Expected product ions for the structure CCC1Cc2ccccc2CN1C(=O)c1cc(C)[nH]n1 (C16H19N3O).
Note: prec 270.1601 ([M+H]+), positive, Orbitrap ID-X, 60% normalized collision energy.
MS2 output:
WEAK (<5%): 129.070 | MEDIUM (5-30%): 53.038	54.034	58.065	91.054	105.070	115.054	117.070	130.077	145.101 | STRONG (>30%): 109.039
